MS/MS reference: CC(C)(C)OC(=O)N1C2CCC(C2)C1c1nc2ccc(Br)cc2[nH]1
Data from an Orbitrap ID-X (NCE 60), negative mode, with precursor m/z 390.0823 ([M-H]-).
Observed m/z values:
290.0289:100[C13H13BrN3-] 78.9183:14[Br-] 194.9555:10[C7H4BrN2-] 207.9633:3[C8H5BrN2-] 221.9664:3[C8H5BrN3-] 219.9509:2[C8H3BrN3-]
